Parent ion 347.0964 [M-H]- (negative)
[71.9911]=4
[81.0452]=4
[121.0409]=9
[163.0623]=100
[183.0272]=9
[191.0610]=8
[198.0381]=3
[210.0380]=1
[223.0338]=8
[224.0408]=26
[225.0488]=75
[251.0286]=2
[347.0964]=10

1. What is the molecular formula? C19H16N4OS
2. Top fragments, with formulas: 225.0488 C13H9N2S-, 224.0408 C13H8N2S-, 121.0409 C6H5N2O-
3. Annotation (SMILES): Cc1cnn(CC(=O)Nc2nc(-c3ccc4ccccc4c3)cs2)c1
4. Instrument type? Bruker timsTOF Pro 2
5. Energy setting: 40 eV
6. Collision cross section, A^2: 192.1
